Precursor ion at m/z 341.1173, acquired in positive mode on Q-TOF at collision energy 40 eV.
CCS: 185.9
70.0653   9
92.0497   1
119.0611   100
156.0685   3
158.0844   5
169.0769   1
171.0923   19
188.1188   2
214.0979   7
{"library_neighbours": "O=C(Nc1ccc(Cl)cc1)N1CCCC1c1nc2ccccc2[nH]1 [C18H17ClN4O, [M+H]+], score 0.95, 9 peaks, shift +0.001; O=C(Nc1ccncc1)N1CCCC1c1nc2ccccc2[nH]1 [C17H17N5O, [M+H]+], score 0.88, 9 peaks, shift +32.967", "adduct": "[M+H]+", "candidate_formulas": "C18H17ClN4O (+2.7 ppm), C8H15ClF2N10O (+3.9 ppm), C8H20F3N4O5P (-6.8 ppm), C18H22F2S2 (-9.0 ppm); 83 CHNOPSFCl formulas within 10 ppm", "formula": "C18H17ClN4O", "precursor_ion": "C18H18ClN4O+", "smiles": "O=C(Nc1cccc(Cl)c1)N1CCCC1c1nc2ccccc2[nH]1"}
